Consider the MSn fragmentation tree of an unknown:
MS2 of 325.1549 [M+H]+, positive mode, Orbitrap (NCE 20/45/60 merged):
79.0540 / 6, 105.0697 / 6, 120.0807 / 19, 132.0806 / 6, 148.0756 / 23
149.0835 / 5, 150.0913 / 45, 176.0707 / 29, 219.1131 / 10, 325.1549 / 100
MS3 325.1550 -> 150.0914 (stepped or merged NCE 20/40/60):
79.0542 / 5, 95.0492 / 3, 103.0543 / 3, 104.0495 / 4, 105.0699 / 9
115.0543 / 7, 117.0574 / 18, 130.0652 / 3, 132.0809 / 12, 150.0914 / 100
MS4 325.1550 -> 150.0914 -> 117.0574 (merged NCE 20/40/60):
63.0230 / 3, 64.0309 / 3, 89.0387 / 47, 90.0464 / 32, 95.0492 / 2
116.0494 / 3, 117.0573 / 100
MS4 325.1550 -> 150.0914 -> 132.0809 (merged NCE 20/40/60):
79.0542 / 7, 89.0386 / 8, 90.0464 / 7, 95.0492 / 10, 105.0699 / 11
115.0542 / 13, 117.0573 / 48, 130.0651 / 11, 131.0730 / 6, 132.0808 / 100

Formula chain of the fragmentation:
C19H21N2O3+ -(C10H9NO2)-> C9H12NO+ -(CH5O)-> C8H7N+
C19H21N2O3+ -(C10H9NO2)-> C9H12NO+ -(H2O)-> C9H10N+
- Which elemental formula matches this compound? C19H20N2O3
- SMILES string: O=C(c1cc(=O)[nH]c2c1CCCC2)N1CCOc2ccccc2C1
